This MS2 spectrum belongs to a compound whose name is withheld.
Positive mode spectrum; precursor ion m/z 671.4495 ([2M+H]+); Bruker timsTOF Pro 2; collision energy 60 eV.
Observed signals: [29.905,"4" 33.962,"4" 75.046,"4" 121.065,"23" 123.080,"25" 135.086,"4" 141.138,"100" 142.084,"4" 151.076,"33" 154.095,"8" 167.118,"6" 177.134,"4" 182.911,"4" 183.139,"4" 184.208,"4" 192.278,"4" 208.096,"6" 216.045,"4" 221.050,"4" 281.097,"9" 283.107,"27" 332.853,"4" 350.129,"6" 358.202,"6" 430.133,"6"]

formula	C18H29N3O3
smiles	C(CC(NC(=O)N1CCN2CCCCC2C1)c1ccc(C)o1)OC
